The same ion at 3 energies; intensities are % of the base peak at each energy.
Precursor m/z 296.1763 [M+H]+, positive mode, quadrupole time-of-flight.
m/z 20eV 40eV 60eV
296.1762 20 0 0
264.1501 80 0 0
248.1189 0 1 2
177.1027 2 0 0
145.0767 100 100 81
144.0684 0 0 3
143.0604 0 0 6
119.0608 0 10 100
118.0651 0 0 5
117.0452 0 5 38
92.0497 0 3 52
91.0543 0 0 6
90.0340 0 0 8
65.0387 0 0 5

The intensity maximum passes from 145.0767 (C9H9N2+) at low energy to 119.0608 (C7H7N2+) at high energy.
Formula	C18H21N3O
Smiles	COC(C)c1cccc(NCc2cn3c(C)cccc3n2)c1
